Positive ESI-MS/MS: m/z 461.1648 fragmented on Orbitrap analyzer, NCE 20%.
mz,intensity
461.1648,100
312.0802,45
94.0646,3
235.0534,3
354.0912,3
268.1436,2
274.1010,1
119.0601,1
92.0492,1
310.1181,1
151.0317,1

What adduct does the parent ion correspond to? [M+H]+. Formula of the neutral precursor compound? C25H24N4O3S. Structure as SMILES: COc1ccc(N2C(=O)C(CC(=O)Nc3cccc(C)c3)N(Cc3ccncc3)C2=S)cc1.
